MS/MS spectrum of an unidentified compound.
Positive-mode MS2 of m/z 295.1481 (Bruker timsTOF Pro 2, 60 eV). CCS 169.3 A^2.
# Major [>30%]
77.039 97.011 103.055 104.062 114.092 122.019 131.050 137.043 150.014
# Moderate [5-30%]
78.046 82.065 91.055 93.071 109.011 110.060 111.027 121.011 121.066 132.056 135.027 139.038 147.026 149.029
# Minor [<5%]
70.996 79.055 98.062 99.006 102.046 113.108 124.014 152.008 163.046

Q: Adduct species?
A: [M+H]+
Q: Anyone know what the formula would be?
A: C15H22N2O2S
Q: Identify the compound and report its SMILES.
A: Cc1ccc(C2CC2C(=O)NCCNC(=O)C(C)C)s1
